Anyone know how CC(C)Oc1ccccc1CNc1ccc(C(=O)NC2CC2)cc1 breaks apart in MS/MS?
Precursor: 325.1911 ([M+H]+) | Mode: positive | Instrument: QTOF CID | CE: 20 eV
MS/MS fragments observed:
107.050|5.8
149.097|9.4
226.087|3.6
268.134|100.0
325.191|5.0
